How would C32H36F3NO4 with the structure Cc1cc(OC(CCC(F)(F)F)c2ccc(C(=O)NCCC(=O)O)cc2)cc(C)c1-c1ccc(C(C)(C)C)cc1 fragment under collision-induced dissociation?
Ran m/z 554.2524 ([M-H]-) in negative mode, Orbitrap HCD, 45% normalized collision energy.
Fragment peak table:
STRONG [>30%]: 218.0819
MEDIUM [5-30%]: 146.0609 / 228.0639 / 229.0715 / 253.1596 / 301.0924 / 482.2312
WEAK [<5%]: 71.0137
